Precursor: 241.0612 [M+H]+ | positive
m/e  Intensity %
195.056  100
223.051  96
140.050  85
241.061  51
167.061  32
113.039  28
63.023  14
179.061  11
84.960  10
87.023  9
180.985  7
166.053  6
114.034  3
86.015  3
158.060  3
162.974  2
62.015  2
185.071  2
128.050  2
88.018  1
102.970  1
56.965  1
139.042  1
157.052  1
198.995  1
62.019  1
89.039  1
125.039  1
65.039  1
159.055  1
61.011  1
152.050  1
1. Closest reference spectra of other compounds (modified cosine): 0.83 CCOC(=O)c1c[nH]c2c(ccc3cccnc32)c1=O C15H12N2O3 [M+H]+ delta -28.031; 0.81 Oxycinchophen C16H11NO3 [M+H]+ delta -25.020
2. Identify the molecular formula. C13H8N2O3
3. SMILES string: O=C(O)c1c[nH]c2c(ccc3cccnc32)c1=O
4. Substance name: 1,4-DPCA
5. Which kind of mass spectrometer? Orbitrap ID-X, MSn scans merged into one pseudo-MS2
6. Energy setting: NCE 20/40/45/60 merged
